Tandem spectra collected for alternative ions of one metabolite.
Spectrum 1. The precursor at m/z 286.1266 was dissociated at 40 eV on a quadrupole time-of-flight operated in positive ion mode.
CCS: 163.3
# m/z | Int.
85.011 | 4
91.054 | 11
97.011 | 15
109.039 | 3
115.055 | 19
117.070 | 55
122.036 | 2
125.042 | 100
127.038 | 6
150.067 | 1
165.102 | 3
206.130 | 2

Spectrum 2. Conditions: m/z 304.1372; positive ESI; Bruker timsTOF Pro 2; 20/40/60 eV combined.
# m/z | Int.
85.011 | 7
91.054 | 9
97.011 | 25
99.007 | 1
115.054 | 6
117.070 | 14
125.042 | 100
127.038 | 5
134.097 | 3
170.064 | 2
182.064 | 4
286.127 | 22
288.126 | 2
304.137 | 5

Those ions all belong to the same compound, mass 303.1299 from 286.1266 as [M+H-H2O]+, 303.1299 from 304.1372 as [M+H]+.
Formula: C17H21NO2S
Fragments: from the [M+H]+ precursor, 286.127 C17H20NOS+; 125.042 C7H9S+; 117.070 C9H9+; 91.054 C7H7+; 85.011 C4H5S+
Smiles: CC(C)(C(=O)NCC(O)Cc1ccccc1)c1cccs1
Name: N-(2-hydroxy-3-phenylpropyl)-2-methyl-2-(thiophen-2-yl)propanamide
